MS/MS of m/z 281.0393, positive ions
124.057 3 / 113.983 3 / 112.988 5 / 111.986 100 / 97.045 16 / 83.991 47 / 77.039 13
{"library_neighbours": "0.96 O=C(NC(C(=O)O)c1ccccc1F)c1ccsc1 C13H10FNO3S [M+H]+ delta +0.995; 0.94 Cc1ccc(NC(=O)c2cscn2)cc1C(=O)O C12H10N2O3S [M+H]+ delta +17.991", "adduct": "[M+H]+", "formula": "C12H9FN2O3S", "diagnostic_ions": "77.039 = phenyl", "smiles": "O=C(NC(C(=O)O)c1ccccc1F)c1cscn1", "instrument": "Bruker timsTOF Pro 2", "collision_energy": "60 eV", "ccs": "155.2"}
